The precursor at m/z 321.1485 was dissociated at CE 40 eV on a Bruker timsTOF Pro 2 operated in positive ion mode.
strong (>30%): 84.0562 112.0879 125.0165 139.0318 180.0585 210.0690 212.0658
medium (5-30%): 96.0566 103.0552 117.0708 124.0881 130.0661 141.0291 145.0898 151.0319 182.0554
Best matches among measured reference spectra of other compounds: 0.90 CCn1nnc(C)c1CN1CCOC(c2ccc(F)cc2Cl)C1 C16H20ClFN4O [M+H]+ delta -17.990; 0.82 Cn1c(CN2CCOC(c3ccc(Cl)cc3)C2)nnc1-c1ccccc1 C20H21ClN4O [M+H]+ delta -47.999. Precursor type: [M+H]+. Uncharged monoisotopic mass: 320.1404. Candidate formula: C16H21ClN4O. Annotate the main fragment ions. 210.0690 C11H13ClNO+; 180.0585 C10H11ClN+; 139.0318 C8H8Cl+; 130.0661 C9H8N+; 125.0165 C7H6Cl+; 124.0881 C6H10N3+; 112.0879 C5H10N3+; 84.0562 C3H6N3+. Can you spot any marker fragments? 125.0165 = chlorobenzyl. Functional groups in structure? tertiary amine; benzene ring; morpholine; aryl chloride. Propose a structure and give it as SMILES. Cc1nnn(CC)c1CN1CCOC(c2ccc(Cl)cc2)C1.
